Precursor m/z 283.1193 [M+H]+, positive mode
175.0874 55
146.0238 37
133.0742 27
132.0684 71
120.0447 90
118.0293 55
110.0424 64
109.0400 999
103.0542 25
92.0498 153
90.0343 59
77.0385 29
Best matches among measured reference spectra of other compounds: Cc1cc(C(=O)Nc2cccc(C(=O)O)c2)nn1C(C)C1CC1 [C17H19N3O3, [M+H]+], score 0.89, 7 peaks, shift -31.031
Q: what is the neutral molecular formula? C15H14N4O2
How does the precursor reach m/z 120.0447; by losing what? C8H9N3O
Proposed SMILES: c1(-c2cccc(NC(=O)c3cc(C)n[nH]3)c2)ncc(C)o1
MS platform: Bruker timsTOF Pro 2
Energy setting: 60 eV
Collision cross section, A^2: 170.8
